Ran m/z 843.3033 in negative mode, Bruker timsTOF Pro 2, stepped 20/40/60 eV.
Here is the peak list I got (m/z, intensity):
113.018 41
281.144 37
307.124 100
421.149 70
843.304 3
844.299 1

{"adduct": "[2M-H]-", "formula": "C18H26N6O2S2", "fragments": "281.144 C13H21N4OS-; 113.018 C4H5N2S-", "groups": "urea, thiazole", "smiles": "Cc1csc(NC(=O)NCC2CCCC(CNC(=O)Nc3nc(C)cs3)C2)n1"}
